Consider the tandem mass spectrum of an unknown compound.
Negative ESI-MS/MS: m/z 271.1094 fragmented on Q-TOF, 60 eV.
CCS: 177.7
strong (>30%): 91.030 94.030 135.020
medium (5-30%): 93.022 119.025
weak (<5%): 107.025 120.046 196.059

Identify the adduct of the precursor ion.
[M-H]-
Anyone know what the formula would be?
C15H16N2O3
Translate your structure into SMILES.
CCOc1ccc(CNC(=O)c2ccc(O)nc2)cc1
